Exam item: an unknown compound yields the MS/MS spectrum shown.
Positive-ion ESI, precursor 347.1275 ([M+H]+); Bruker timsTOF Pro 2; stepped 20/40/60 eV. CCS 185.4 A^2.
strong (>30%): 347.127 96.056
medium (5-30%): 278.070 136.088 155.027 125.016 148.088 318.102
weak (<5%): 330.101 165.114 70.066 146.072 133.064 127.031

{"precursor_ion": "C17H20ClN4O2+", "diagnostic_ions": "125.016 = chlorobenzyl, 70.066 = pyrrolinium (proline/pyrrolidine immonium)", "formula": "C17H19ClN4O2", "rdbe": "10", "groups": "amide, methoxy, secondary amine, benzene ring, pyrrolidine, aryl chloride", "smiles": "COc1cccc(Cl)c1CC(=O)Nc1ccc(C2CCCN2)nn1"}
